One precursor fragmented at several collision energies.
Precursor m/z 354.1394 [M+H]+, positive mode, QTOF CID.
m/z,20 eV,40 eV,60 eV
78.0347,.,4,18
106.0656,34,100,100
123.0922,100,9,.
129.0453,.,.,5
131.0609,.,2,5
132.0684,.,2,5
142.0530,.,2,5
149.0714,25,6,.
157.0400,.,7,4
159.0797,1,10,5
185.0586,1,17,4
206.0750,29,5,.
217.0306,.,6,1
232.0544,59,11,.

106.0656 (C7H8N+) becomes the base peak at high energy, while 123.0922 (C7H11N2+) holds that role at low energy.
Question: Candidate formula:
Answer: C18H19N5OS
Question: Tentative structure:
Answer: CSc1cnn(-c2ccccc2)c1NC(=O)NC(C)c1ccccn1
Question: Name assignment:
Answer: 3-[4-(methylsulfanyl)-1-phenyl-1H-pyrazol-5-yl]-1-[1-(pyridin-2-yl)ethyl]urea
